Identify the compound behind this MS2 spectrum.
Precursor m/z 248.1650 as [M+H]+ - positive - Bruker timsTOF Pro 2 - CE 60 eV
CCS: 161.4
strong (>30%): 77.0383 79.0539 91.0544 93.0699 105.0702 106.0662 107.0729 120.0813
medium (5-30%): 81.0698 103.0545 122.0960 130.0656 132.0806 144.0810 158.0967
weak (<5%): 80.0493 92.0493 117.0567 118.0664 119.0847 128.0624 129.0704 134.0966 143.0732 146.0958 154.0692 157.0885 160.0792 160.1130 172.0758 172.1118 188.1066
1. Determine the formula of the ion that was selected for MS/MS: C15H22NO2+
2. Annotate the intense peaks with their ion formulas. 120.0813 C8H10N+; 107.0729 C7H9N+; 106.0662 C7H8N+; 79.0539 C6H7+; 77.0383 C6H5+
3. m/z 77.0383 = C6H5+
4. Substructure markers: 77.0383 = phenyl
5. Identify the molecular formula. C15H21NO2
6. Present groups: amide; benzene ring
7. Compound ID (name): N-(3,4-dimethylphenyl)-2-methyloxane-4-carboxamide
8. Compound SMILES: N(C(=O)C1CCOC(C)C1)c1ccc(C)c(C)c1
